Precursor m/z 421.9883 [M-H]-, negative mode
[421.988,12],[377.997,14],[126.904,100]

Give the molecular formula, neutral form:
C17H14INO4
Formula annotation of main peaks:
377.997 C16H13INO2-, 126.904 I-
Which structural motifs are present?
benzene ring; pyridine
Suggested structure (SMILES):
CC(C)c1cc2oc(=O)c(I)c(O)c2c(=O)n1-c1ccccc1
MS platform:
Orbitrap ID-X
CE:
NCE 20
